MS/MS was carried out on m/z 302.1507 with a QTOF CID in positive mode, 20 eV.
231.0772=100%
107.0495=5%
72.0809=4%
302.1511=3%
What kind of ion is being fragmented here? [M+H]+
Enter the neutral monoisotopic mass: 301.1426
Formula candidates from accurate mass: C11H22F3N3OS (-0.5 ppm), C16H19N3O3 (+2.6 ppm), C9H16FN9O2 (+7.7 ppm); 30 CHNOPSFCl formulas within 10 ppm
Formula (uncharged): C16H19N3O3
What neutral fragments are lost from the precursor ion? C4H9N (pyrrolidine) to 231.0772
Structural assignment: COc1cc(C(=O)Nc2ccc(CN3CCCC3)cc2)on1
Putative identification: 3-methoxy-N-{4-[(pyrrolidin-1-yl)methyl]phenyl}-1,2-oxazole-5-carboxamide
